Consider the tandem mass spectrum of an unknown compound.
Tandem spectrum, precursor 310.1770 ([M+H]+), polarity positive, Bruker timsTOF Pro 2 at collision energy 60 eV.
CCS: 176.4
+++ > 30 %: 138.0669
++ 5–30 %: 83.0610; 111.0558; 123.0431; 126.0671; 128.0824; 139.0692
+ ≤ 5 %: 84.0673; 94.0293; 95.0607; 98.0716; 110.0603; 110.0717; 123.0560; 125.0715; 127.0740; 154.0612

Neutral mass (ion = [M+H]+): 310.1770 - 1.0073 = 309.1697 Da.
The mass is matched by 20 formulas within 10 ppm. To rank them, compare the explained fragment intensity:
C15H23N3O4 +2.8 ppm, 96%
C13H20FN7O -5.2 ppm, 96%
C15H24ClN5 -7.4 ppm, 72%
Parsimony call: C15H23N3O4 (+2.8 ppm, RDBE 6) beats C13H20FN7O, which covers the fragments equally but needs more heteroatom kinds.
Interpreting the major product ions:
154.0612 C6H8N3O2+, loss of C9H16O2
138.0669 C6H8N3O+, loss of C9H16O3
128.0824 C5H10N3O+, loss of C10H14O3
126.0671 C5H8N3O+, loss of C10H16O3
125.0715 C6H9N2O+, loss of C9H15NO3
111.0558 C5H7N2O+, loss of C10H17NO3
95.0607 C5H7N2+, loss of C10H17NO4
94.0293 C5H4NO+, loss of C10H20N2O3
83.0610 C4H7N2+, loss of C11H17NO4
Structural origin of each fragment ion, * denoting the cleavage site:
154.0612 *C(=O)Nc1c(C)n(C)n(*)c1=O
128.0824 *Nc1c(C)n(C)n(*)c1=O
126.0671 *Nc1c(C)n(C)n(*)c1=O
111.0558 *c1c(C)n(C)n(*)c1=O
Output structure Cc1c(NC(=O)C2(O)COC2)c(=O)n(C2CCCCC2)n1C, formula C15H23N3O4.
